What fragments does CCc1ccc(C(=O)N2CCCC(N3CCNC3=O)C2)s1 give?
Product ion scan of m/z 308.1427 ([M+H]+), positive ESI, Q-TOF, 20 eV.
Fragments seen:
139.022	839	C7H7OS+
141.018	47
152.118	68	C8H14N3+
153.103	22	C8H13N2O+
196.108	999	C9H14N3O2+
222.095	64	C12H16NOS+
308.143	878	C15H22N3O2S+
CCS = 169.5
